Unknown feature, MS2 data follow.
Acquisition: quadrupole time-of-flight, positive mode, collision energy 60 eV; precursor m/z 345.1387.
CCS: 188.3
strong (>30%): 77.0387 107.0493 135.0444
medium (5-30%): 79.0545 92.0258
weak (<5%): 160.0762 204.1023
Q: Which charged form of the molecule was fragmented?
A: [M+H-H2O]+
Q: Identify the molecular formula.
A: C17H22N4O3S
Q: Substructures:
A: amide; aniline nitrogen; thioether; benzene ring; pyrimidine
Q: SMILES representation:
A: CCOc1ccc(NC(=O)CSc2nc(C)cc(N)n2)cc1OCC
